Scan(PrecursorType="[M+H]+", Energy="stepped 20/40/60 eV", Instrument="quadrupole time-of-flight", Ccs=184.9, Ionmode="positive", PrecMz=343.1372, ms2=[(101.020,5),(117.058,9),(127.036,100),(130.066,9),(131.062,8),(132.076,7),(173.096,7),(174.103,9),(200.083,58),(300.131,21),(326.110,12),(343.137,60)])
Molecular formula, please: C18H16F2N4O
Can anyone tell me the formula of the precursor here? C18H17F2N4O+
Identify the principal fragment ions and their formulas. 326.110 C18H14F2N3O+; 200.083 C11H10N3O+; 174.103 C10H12N3+; 127.036 C7H5F2+
What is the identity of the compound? 1-[(3,4-difluorophenyl)methyl]-3-(5-methyl-1-phenyl-1H-pyrazol-3-yl)urea
Which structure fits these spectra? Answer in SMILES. Cc1cc(NC(=O)NCc2ccc(F)c(F)c2)nn1-c1ccccc1
